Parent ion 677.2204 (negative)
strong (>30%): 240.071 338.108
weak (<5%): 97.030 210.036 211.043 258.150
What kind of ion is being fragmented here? [2M-H]-. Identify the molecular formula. C16H21NO5S. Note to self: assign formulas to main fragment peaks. 240.071 C11H14NO3S-. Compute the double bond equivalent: 7. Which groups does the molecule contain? carboxylic acid, sulfonamide, benzene ring. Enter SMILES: CN(C1CC(C(=O)O)C1)S(=O)(=O)c1ccc2c(c1)CC(C)(C)O2. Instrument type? Bruker timsTOF Pro 2. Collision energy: 60 eV. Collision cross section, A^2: 246.7.
